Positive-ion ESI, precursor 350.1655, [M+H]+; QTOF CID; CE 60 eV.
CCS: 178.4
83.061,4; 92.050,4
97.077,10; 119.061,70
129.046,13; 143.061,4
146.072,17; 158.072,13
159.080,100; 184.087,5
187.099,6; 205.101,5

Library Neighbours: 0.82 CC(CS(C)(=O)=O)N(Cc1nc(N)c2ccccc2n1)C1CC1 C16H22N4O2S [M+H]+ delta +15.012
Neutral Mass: 349.1572
Formula: C16H23N5O2S
Groups: tertiary amine, sulfonamide, benzene ring, piperazine, pyrimidine
Smiles: n1c(CN2CCN(S(=O)(=O)CCC)CC2)nc2ccccc2c1N
